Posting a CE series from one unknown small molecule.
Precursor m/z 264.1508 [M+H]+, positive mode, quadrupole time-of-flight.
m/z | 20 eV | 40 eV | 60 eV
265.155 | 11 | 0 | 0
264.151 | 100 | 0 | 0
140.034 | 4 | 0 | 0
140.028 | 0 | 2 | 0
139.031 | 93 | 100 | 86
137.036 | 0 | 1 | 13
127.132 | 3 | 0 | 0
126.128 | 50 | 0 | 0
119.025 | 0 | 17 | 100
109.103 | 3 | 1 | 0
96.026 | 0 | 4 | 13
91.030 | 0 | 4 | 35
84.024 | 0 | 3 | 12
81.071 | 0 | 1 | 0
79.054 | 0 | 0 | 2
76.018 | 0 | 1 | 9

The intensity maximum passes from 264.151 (C14H19FN3O+) at low energy to 119.025 (C6H3N2O+) at high energy.
Predicted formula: C14H18FN3O. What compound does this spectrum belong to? N-(6-fluoropyridin-3-yl)-2-azaspiro[3.5]nonane-2-carboxamide. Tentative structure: O=C(Nc1ccc(F)nc1)N1CC2(CCCCC2)C1.
